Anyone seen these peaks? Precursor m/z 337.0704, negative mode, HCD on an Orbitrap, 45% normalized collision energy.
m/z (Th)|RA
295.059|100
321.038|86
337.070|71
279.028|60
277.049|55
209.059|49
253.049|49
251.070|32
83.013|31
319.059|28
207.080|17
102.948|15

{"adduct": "[M-H]-", "candidate_formulas": "C9H20FO10P (-0.4 ppm), C8H15F4N4O4P (+2.9 ppm), C19H14O6 (-4.0 ppm); 56 CHNOPSFCl formulas within 5 ppm", "formula": "C19H14O6", "fragments": "321.038 C18H9O6-; 295.059 C17H11O5-; 279.028 C16H7O5-; 277.049 C17H9O4-; 209.059 C14H9O2-", "smiles": "CC(=O)c1c(O)c(C(C)=O)c2oc(=O)cc(-c3ccccc3)c2c1O", "name": "6,8-diacetyl-5,7-dihydroxy-4-phenyl-2H-chromen-2-one"}
